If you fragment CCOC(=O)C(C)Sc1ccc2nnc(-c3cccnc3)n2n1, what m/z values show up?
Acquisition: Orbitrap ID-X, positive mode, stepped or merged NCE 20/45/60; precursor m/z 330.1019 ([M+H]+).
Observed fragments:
Strong, >30% at m/z 330.1015 [C15H16N5O2S+]; 229.0418.
Medium, 5-30% at m/z 105.0444; 256.0652 [C12H10N5S+]; 123.0134; 169.0633; 198.0773 [C10H8N5+]; 91.0413.
Weak, <5% at m/z 168.0555; 197.0695 [C10H7N5+]; 228.0338 [C10H6N5S+]; 163.0387.
